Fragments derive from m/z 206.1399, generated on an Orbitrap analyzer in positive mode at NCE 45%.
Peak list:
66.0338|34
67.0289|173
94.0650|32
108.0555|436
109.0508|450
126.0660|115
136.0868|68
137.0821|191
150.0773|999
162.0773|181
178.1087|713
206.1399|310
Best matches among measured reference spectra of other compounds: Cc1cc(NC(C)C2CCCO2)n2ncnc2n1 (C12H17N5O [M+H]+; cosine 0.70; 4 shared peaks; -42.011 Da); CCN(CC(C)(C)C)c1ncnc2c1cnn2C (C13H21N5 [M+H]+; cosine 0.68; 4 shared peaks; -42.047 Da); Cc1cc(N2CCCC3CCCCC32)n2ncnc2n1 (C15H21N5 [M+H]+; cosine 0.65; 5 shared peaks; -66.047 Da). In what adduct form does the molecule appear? [M+H]+. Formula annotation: C10H15N5. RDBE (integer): 6. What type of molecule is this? Triazolopyrimidines. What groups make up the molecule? pyrimidine. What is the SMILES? n1cnc2nc(C)cc(N(CC)CC)n12. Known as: trapidil.
